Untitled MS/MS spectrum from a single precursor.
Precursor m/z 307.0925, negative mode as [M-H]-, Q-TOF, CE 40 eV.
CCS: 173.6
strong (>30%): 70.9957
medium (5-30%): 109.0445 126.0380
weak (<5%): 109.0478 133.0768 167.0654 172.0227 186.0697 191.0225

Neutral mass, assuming [M-H]-: 307.0925 + 1.0073 = 308.0998 Da.
Taking C15H17FN2O2S from the 53 candidates at 10 ppm (+1.0 ppm error, RDBE 8).
Main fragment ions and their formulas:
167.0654 C8H11N2S-, loss of C7H5FO2
126.0380 C6H8NS-, loss of C9H8FNO2
Bond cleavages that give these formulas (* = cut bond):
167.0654 *CN(C)Cc1csc(CC)n1
126.0380 *Cc1csc(CC)n1
Output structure CCc1nc(CN(C)Cc2ccc(F)cc2C(=O)O)cs1, formula C15H17FN2O2S.
